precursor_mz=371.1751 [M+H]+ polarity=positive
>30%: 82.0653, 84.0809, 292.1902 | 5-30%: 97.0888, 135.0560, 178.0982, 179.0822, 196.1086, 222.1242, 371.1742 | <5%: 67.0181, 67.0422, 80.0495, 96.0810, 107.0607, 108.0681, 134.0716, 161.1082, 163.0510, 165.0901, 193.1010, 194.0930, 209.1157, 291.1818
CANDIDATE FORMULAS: C16H26N4O4S (+0.9 ppm), C17H27F4O2P (-1.8 ppm), C18H30ClF3S (-8.3 ppm), C10H24FN8O4P (+9.7 ppm); 71 CHNOPSFCl formulas within 10 ppm
FORMULA: C16H26N4O4S
FRAGMENTS: 292.1902 C15H24N4O2+; 179.0822 C9H11N2O2+; 97.0888 C6H11N+; 84.0809 C5H10N+; 82.0653 C5H8N+
RDBE: 6
SMILES: CC1Cc2c(C(=O)N3CCN(S(C)(=O)=O)CC3(C)C)n[nH]c2C(C)O1
INSTRUMENT: Bruker timsTOF Pro 2
COLLISION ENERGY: 20/40/60 eV combined
CCS: 187.3
